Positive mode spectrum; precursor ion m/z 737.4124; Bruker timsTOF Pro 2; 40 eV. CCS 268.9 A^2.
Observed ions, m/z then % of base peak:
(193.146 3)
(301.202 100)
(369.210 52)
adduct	[2M+H]+
neutral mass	368.2024
formula	C18H26F2N4O2
groups	amide; piperidine
smiles	O=C(C1CCC(OC(F)F)CC1)N1CCC(c2nncn2C2CC2)CC1
